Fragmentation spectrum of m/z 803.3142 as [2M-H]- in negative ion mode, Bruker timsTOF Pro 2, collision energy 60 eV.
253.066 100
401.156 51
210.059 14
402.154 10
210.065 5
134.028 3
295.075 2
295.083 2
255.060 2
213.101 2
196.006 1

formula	C21H26N2O4S
smiles	Cc1ccccc1CC(CO)NC(=O)c1cccc(S(=O)(=O)NCC2CC2)c1
